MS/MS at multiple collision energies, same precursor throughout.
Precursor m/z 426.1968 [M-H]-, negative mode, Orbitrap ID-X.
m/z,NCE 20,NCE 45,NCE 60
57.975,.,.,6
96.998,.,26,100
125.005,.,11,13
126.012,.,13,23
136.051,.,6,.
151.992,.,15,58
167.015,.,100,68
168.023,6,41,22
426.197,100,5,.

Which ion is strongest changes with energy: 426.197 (C22H28N5O2S-) at the low end, 96.998 (C4H3NS-) at the high end.
1. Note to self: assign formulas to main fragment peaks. 168.023 C6H6N3OS-; 125.005 C4H3N3S-; 96.998 C4H3NS-
2. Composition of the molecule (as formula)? C22H29N5O2S
3. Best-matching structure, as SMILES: CC(=O)Nc1ccc(SCCCC(=O)N2CCN(CCc3ccccc3)CC2)nn1
